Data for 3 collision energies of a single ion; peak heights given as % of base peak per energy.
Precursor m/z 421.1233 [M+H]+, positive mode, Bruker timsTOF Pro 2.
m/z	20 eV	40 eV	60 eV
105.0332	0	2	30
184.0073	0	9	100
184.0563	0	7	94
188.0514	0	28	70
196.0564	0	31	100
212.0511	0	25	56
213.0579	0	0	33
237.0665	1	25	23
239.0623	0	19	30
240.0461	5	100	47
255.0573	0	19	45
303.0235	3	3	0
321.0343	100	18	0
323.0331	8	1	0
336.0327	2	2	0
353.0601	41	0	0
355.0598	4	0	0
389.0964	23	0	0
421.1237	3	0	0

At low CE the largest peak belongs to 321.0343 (C14H10FN2O4S+); by high CE, 196.0564 (C13H7FN+) is largest.
FORMULA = C20H21FN2O5S
SMILES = COC(=O)c1cc(NC(=O)c2cccc(S(=O)(=O)NC3CCCC3)c2)ccc1F
